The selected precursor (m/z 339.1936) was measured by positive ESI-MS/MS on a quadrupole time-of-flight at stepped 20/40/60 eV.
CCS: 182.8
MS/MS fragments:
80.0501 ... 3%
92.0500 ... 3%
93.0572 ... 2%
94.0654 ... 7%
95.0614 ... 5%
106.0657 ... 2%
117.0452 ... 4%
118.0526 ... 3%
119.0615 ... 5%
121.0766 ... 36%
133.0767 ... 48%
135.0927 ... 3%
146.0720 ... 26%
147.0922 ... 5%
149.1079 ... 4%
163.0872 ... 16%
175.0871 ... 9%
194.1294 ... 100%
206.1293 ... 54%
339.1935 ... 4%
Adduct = [M+H]+
Formula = C18H22N6O
Groups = lactam, aniline nitrogen, nitrile, pyridine, pyrazole
Smiles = N(CC1CCC(=O)N(C)C1c1cnn(C)c1)c1nccc(C)c1C#N
